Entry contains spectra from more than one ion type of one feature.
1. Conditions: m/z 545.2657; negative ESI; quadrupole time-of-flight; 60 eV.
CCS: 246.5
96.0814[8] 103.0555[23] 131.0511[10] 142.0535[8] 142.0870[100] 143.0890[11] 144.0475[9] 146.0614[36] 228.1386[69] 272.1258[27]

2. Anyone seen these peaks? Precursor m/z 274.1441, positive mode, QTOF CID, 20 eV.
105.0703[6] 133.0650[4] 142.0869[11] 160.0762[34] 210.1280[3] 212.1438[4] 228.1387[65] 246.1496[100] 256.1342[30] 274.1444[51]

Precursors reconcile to 273.1365 from 545.2657 as [2M-H]-; 273.1368 from 274.1441 as [M+H]+.
{"formula": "C16H19NO3", "fragments": "from the [M+H]+ precursor, 256.1342 C16H18NO2+, 246.1496 C15H20NO2+, 228.1387 C15H18NO+, 160.0762 C10H10NO+, 142.0869 C7H12NO2+", "smiles": "CC1CN(C(=O)C2Cc3ccccc32)CC1(C)C(=O)O"}
